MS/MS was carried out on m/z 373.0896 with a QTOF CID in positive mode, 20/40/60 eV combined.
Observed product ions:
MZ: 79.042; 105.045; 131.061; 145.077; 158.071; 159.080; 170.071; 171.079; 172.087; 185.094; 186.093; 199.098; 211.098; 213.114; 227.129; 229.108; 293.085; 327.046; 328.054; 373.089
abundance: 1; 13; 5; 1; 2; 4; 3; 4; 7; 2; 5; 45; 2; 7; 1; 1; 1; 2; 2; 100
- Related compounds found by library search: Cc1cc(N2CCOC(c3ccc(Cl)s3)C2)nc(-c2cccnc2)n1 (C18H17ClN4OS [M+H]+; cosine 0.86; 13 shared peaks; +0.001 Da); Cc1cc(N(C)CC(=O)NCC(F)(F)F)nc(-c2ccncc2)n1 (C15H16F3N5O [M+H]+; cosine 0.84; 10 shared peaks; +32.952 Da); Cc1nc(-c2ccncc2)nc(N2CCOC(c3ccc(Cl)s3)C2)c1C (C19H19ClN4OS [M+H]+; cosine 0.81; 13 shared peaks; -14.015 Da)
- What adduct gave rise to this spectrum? [M+H]+
- Formula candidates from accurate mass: C18H17ClN4OS (+3.1 ppm), C15H14F6O4 (+7.2 ppm), C20H20O3S2 (-8.2 ppm), C19H20Cl2F2O (-9.7 ppm); 159 CHNOPSFCl formulas within 10 ppm
- Elemental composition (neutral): C18H17ClN4OS
- Major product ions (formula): 213.114 C12H13N4+; 199.098 C11H11N4+; 172.087 C10H10N3+; 170.071 C10H8N3+; 131.061 C8H7N2+; 105.045 C6H5N2+
- Index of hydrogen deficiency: 12
- Please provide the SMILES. Cc1cc(N2CCOC(c3ccc(Cl)s3)C2)nc(-c2ccncc2)n1
